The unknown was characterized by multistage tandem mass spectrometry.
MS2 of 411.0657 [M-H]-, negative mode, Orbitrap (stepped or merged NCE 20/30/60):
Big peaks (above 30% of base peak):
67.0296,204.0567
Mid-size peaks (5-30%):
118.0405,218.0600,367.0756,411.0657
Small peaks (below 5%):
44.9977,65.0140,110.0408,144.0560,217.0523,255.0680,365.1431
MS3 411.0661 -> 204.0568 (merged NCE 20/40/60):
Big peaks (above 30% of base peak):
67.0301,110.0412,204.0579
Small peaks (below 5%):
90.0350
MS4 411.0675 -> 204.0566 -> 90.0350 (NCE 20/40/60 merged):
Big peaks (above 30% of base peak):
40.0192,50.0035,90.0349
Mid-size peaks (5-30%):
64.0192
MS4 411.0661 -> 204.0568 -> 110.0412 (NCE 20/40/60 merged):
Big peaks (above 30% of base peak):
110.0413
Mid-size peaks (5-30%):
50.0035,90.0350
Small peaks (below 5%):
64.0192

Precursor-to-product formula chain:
C20H13ClFN4O3- -(C7H7ClFNO3)-> C13H6N3- -(C7H2N2)-> C6H4N-
{"formula": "C20H14ClFN4O3", "name": "7-(4-CHLOROPHENYL)-3-[(4-FLUOROPHENYL)CARBAMOYL]-4H,7H-PYRAZOLO[1,5-A]PYRIMIDINE-5-CARBOXYLIC ACID", "smiles": "O=C(O)C1=CC(c2ccc(Cl)cc2)n2ncc(C(=O)Nc3ccc(F)cc3)c2N1"}
